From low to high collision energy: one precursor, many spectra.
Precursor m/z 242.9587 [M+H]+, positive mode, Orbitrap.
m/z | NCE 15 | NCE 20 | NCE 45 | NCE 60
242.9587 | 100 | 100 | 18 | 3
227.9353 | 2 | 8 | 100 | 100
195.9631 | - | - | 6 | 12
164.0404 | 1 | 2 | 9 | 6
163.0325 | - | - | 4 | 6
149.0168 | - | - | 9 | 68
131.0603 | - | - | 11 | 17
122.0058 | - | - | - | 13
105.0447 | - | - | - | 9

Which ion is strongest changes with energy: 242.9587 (C8H8BrN2S+) at the low end, 227.9353 (C7H5BrN2S+) at the high end.
1. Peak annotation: 227.9353 C7H5BrN2S+; 195.9631 C7H5BrN2+; 149.0168 C7H5N2S+
2. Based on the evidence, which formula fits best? C8H7BrN2S
3. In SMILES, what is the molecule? Brc1ccc2nc(SC)[nH]c2c1
